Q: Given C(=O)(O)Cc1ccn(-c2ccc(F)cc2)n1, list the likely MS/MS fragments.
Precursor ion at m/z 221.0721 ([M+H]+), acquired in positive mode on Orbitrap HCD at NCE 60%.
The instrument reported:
113.039 22
122.040 23
123.035 23
128.049 14 C9H6N+
134.040 18
135.048 72
148.056 100
175.067 70 C10H8FN2+
